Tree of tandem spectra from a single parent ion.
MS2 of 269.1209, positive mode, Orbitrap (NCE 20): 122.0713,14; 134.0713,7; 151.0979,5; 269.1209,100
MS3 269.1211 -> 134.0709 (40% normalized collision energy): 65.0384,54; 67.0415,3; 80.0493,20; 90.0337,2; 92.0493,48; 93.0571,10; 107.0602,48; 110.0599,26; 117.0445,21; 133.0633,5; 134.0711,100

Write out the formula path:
C12H15F2N4O+ -(C5H7F2NO)-> C7H8N3+
What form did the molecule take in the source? [M+H]+. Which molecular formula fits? C12H14F2N4O. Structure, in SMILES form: Nc1ncc2c(n1)CCN(C(=O)C1CC1C(F)F)C2.
